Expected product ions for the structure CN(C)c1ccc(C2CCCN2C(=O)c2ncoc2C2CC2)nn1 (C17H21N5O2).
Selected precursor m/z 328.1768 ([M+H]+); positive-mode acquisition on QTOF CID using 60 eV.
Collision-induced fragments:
<p m="77.0391" h="163"/>
<p m="79.0550" h="115"/>
<p m="82.0655" h="84"/> = C5H8N+
<p m="91.0549" h="274"/>
<p m="92.0590" h="186"/>
<p m="93.0580" h="118"/> = C6H7N+
<p m="104.0502" h="102"/> = C7H6N+
<p m="106.0659" h="309"/>
<p m="108.0452" h="109"/> = C6H6NO+
<p m="116.0500" h="114"/> = C8H6N+
<p m="117.0578" h="123"/> = C8H7N+
<p m="131.0616" h="562"/> = C8H7N2+
<p m="132.0738" h="999"/>
<p m="133.0787" h="614"/> = C8H9N2+
<p m="146.0720" h="202"/> = C8H8N3+
<p m="160.0882" h="500"/> = C9H10N3+
<p m="161.0956" h="772"/>
<p m="174.1033" h="192"/> = C10H12N3+
<p m="176.1192" h="424"/> = C10H14N3+
